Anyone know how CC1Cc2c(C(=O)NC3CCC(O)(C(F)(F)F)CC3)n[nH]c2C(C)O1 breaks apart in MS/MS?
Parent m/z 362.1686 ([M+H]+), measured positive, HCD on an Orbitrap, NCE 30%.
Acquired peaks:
strong (>30%): 197.0920
medium (5-30%): 179.0818 [C9H11N2O2+] 196.1082 [C9H14N3O2+]
weak (<5%): 149.0573 [C7H8F3+] 362.1682 [C16H23F3N3O3+]
